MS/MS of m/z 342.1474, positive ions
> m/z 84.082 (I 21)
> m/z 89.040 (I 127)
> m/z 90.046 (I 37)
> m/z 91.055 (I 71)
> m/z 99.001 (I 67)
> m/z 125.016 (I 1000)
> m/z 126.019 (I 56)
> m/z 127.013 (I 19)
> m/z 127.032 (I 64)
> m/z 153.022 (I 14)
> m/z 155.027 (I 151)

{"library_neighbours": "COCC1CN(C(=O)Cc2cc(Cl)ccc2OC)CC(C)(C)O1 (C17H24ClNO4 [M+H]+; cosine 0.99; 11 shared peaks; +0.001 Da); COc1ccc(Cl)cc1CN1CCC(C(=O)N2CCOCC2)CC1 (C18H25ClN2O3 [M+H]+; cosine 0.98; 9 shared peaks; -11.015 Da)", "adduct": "[M+H]+", "candidate_formulas": "C17H24ClNO4 (+2.2 ppm), C13H17F2N7O2 (-3.1 ppm), C14H23F3NO3P (+9.8 ppm); 54 CHNOPSFCl formulas within 10 ppm", "formula": "C17H24ClNO4", "diagnostic_ions": "125.016 = chlorobenzyl; 91.055 = benzyl/tropylium", "groups": "amide, methoxy, benzene ring, morpholine, aryl chloride", "smiles": "O(C)c1cccc(Cl)c1CC(=O)N1CC(COC)OC(C)(C)C1", "name": "2-(2-chloro-6-methoxyphenyl)-1-[6-(methoxymethyl)-2,2-dimethylmorpholin-4-yl]ethan-1-one", "instrument": "Bruker timsTOF Pro 2", "collision_energy": "60 eV", "ccs": "177.1"}
